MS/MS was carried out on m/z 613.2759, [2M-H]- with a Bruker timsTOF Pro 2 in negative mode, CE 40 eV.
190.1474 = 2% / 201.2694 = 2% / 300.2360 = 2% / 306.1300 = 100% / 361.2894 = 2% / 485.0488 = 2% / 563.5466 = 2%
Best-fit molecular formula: C16H21NO5
